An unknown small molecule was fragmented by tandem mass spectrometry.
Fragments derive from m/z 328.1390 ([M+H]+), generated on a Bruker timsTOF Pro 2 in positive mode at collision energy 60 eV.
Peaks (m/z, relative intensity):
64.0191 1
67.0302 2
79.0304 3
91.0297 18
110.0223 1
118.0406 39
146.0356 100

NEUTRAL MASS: 327.1307
FORMULA: C14H16F3N5O
GROUPS: amide; tertiary amine; piperidine; pyrazole; trifluoromethyl
NAME: N-[1-(2,2,2-trifluoroethyl)piperidin-4-yl]pyrazolo[1,5-a]pyrazine-3-carboxamide
SMILES: O=C(NC1CCN(CC(F)(F)F)CC1)c1cnn2ccncc12
